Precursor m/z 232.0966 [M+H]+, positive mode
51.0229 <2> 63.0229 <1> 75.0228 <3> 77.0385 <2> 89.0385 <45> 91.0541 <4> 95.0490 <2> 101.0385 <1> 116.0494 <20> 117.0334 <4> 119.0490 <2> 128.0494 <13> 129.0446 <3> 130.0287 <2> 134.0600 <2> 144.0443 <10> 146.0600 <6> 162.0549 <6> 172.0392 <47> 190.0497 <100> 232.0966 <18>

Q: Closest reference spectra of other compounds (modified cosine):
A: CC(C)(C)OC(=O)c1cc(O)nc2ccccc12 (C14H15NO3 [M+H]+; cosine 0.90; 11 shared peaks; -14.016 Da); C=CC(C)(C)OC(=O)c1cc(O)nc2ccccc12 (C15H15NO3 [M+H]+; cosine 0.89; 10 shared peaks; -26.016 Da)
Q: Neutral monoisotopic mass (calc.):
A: 231.0895
Q: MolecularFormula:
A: C13H13NO3
Q: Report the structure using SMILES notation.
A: CC(C)n1cc(C(=O)O)c2ccccc2c1=O
Q: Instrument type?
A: Orbitrap ID-X, MSn scans merged into one pseudo-MS2
Q: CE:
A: stepped or merged NCE 20/30/40/60
